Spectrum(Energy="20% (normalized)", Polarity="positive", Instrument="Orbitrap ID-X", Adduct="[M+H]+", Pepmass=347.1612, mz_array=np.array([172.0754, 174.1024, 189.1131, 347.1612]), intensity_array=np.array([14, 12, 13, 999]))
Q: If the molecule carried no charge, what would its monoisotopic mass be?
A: 346.1542
Q: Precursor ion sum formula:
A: C19H19N6O+
Q: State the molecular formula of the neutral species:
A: C19H18N6O
Q: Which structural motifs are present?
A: pyridine, pyrrolidine
Q: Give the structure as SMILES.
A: c1cnc2[nH]cc(Cc3nc(-c4ccnc(N5CCCC5)c4)no3)c2c1
